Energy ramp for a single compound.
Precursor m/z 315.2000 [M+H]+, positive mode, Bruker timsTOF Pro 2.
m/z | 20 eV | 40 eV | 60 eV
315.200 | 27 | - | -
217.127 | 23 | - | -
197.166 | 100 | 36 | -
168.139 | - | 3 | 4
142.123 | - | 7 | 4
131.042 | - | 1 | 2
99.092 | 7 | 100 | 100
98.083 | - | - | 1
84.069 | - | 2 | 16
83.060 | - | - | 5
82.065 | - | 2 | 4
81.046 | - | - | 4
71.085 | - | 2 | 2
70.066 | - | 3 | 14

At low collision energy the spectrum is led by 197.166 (C11H21N2O+); at high energy, 99.092 (C5H11N2+) takes over.
Formula: C15H24F2N4O
Smiles: CCC(C)CC(=O)N1CCN(Cc2nccn2C(F)F)CC1
